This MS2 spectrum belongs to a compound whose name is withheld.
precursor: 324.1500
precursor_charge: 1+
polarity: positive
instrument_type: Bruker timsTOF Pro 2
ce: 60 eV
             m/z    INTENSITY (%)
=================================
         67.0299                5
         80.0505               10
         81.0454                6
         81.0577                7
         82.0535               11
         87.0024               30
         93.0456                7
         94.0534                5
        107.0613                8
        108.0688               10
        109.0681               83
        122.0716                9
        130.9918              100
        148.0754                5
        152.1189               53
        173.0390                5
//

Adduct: [M+H]+
Neutral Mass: 323.1416
Precursor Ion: C14H22N5O2S+
Fragments: 152.1189 C8H14N3+; 130.9918 C3H3N2O2S+; 108.0688 C6H8N2+; 87.0024 C2H3N2S+; 80.0505 C5H6N+
Formula: C14H21N5O2S
Rdbe: 7
Groups: aniline nitrogen, sulfonamide, imidazole, pyrimidine
Smiles: CCCCc1ccnc(NS(=O)(=O)c2cn(C(C)C)cn2)n1
